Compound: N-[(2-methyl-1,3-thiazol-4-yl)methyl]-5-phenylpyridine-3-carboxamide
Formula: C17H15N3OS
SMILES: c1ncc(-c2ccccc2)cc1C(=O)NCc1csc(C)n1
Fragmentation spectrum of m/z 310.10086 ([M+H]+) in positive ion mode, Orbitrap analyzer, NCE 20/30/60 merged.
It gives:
112.02149 100 C5H6NS+
70.99498 45
182.06009 42 C12H8NO+
310.10098 38 C17H16N3OS+
154.06508 29 C11H8N+
172.07579 25
145.06479 16
130.03206 14
